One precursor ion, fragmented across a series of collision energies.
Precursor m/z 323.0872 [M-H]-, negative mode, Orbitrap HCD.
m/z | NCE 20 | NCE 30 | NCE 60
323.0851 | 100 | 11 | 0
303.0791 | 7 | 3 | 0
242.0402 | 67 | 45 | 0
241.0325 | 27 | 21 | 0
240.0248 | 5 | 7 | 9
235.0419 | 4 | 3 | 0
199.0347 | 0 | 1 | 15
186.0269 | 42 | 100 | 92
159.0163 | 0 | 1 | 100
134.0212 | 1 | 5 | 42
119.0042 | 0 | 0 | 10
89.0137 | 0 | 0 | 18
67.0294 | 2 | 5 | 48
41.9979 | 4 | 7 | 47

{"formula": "C13H11F3N6O", "smiles": "O=C(Cn1ccnc1)NCc1nnc2cc(C(F)(F)F)ccn12"}
